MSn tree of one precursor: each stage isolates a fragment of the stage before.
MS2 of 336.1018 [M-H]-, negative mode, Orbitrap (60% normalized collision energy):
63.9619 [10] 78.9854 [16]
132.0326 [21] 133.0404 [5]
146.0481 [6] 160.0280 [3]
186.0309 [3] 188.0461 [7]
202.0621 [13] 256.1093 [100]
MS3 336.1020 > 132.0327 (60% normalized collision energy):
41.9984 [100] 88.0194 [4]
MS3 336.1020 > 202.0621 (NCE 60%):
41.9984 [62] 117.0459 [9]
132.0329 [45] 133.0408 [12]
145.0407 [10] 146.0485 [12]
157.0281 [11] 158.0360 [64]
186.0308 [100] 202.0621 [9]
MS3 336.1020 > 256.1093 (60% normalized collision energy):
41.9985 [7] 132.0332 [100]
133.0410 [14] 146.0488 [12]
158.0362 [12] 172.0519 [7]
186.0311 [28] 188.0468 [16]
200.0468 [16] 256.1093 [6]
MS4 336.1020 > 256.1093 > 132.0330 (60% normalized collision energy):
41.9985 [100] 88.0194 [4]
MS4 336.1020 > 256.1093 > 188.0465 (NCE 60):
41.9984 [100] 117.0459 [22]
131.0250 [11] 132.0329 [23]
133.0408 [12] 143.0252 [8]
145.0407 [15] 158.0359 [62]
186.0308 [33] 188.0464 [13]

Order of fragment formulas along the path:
C15H18N3O4S- -(C8H14NO3S)-> C7H4N2O-
C15H18N3O4S- -(C5H10O2S)-> C10H8N3O2-
C15H18N3O4S- -(CH4O2S)-> C14H14N3O2- -(C7H10NO)-> C7H4N2O-
C15H18N3O4S- -(CH4O2S)-> C14H14N3O2- -(C5H8)-> C9H6N3O2-
Formula	C15H19N3O4S
Smiles	CS(=O)(=O)C1CCCN(C(=O)c2ccc3[nH]c(=O)[nH]c3c2)CC1
